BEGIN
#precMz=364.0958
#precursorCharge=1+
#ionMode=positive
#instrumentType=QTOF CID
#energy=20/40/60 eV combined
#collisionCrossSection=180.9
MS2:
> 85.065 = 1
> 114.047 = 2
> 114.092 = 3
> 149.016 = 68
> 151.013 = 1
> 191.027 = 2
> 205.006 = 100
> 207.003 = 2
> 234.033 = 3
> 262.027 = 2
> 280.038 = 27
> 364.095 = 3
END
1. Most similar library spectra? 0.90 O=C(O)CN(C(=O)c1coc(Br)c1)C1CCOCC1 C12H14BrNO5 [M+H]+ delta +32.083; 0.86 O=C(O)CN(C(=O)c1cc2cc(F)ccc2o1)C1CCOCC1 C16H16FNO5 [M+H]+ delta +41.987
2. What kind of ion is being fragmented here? [M+H]+
3. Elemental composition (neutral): C18H18ClNO5
4. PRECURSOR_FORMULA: C18H19ClNO5+
5. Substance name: 2-{1-[5-(2-chlorophenyl)furan-2-yl]-N-(oxan-4-yl)formamido}acetic acid
6. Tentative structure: O=C(O)CN(C(=O)c1ccc(-c2ccccc2Cl)o1)C1CCOCC1
